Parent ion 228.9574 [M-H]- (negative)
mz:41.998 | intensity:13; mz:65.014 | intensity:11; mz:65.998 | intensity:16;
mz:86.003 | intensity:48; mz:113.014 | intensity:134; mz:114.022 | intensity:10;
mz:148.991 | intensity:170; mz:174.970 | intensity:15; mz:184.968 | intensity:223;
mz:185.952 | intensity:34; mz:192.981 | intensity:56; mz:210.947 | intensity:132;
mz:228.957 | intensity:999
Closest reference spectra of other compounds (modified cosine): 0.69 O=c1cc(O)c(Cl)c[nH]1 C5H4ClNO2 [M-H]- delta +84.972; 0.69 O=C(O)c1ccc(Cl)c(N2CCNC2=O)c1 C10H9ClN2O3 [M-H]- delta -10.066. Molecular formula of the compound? C8H4Cl2N2O2. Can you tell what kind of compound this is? Organoheterocyclic compounds > Indoles and derivatives > Hydroxyindoles. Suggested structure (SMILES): c1cc(Cl)c(Cl)c2[nH]c(O)c(N=O)c12. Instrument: Orbitrap ID-X, MSn scans merged into one pseudo-MS2. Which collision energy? NCE 20/30/40/60 merged.
